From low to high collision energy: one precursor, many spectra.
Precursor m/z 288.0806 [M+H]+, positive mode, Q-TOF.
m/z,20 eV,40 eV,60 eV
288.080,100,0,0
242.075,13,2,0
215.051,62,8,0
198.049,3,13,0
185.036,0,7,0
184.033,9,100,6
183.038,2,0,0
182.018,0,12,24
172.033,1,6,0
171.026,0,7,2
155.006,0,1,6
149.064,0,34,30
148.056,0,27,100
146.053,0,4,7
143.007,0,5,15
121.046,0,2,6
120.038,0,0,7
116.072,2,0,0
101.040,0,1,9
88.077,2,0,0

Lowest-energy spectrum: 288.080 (C13H16ClFNO3+) on top. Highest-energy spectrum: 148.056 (C9H7FN+) on top.
Question: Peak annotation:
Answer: 242.075 C12H14ClFNO+, 198.049 C10H10ClFN+, 184.033 C9H8ClFN+, 182.018 C9H6ClFN+, 149.064 C9H8FN+, 148.056 C9H7FN+, 143.007 C7H5ClF+
Question: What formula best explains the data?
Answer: C13H15ClFNO3
Question: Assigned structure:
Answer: CC(C(=O)O)N1CCOC(c2ccc(F)c(Cl)c2)C1
